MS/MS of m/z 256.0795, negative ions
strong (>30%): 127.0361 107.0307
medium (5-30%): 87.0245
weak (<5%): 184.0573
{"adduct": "[M-H]-", "neutral_mass": "257.0863", "candidate_formulas": "C12H13F2NO3 (+1.7 ppm), C9H14F3NO4 (-2.8 ppm), C8H20NO4PS (+6.7 ppm), C6H16ClN5O4 (-9.0 ppm), C10H13ClFN5 (+9.4 ppm); 18 CHNOPSFCl formulas within 10 ppm", "formula": "C12H13F2NO3", "groups": "carboxylic acid; amide; benzene ring", "smiles": "CN(CCC(=O)O)C(=O)c1ccc(C(F)F)cc1", "instrument": "Bruker timsTOF Pro 2", "collision_energy": "40 eV", "ccs": "160.3"}
